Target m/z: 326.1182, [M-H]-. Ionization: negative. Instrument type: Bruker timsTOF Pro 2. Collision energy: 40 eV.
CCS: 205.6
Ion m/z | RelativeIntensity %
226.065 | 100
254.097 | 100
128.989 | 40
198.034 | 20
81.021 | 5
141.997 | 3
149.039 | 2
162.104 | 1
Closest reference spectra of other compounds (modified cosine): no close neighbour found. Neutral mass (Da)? 327.1253. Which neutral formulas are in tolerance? C14H21N3O4S (+0.6 ppm), C12H23F2N3OS2 (+1.3 ppm), C15H22NO5P (+5.9 ppm), C14H21F4NOS (-7.7 ppm); 50 CHNOPSFCl formulas within 10 ppm. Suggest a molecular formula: C14H21N3O4S. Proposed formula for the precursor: C14H20N3O4S-. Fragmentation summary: 254.097 C11H16N3O2S-; 226.065 C9H12N3O2S-; 128.989 C4H3NO2S-. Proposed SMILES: C1CN(C2CC2)CCN1S(=O)(=O)c1cc(C(=O)O)n(CC)c1.
